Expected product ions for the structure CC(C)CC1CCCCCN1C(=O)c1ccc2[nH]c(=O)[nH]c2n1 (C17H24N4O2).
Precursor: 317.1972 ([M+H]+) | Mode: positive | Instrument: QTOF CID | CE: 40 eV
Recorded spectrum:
106.0404	2
107.0244	2
134.0352	100
152.0459	7
162.0302	63
Ion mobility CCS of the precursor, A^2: 180.0
